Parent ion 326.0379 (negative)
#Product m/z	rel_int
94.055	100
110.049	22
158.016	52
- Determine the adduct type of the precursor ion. [M-H]-
- Possible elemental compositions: C13H14ClN3O3S (+2.3 ppm), C11H7F6N3O2 (+2.8 ppm), C18H11ClFNO2 (-3.2 ppm), C11H10F5N3OS (-4.0 ppm), C8H14FN5O4S2 (-6.0 ppm); 92 CHNOPSFCl formulas within 10 ppm
- Which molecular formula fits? C13H14ClN3O3S
- Annotated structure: c1(Cl)ccc2c(c1)N(S(=O)(=O)c1c(C)n[nH]c1C)CCO2
- Which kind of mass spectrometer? Bruker timsTOF Pro 2
- CE: 40 eV
- CCS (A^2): 165.2
